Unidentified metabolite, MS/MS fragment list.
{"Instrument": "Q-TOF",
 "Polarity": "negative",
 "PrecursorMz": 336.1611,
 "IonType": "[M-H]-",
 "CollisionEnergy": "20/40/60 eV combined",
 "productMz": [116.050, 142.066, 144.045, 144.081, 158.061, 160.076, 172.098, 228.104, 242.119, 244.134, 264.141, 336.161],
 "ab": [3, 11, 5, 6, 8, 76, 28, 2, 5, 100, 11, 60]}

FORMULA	C18H24FNO4
SMILES	CC(Cc1ccccc1F)C(=O)N(CCC(=O)O)CC1CCCO1
